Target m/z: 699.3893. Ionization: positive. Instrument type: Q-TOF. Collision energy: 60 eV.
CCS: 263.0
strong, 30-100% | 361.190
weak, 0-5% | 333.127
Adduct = [2M+Na]+
Formula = C21H26N2O2
